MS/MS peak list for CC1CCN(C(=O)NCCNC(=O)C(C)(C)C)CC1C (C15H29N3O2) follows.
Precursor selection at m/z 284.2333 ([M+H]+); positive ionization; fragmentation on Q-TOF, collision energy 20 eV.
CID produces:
[87.056, 19] [114.128, 100] [127.123, 5] [140.107, 17] [171.113, 49] [183.150, 5] [284.234, 24]
